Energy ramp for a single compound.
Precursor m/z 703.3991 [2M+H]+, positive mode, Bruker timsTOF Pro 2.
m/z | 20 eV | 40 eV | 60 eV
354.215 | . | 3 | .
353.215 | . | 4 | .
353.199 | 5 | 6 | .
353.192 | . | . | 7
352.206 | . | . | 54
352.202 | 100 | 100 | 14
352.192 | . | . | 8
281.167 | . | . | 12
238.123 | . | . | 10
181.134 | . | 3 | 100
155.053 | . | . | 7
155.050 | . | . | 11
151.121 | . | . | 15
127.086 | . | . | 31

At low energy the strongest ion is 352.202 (C21H26N3O2+), but at high energy 181.134 (C10H17N2O+) outgrows it.
- What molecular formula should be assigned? C21H25N3O2
- Translate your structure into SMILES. CN1CCC(N2CCCC(NC(=O)c3ccc4ccccc4c3)C2)C1=O
